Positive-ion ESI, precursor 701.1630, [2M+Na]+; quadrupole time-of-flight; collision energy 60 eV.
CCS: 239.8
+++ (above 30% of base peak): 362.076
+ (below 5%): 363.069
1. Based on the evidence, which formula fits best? C12H16F3N3O3S
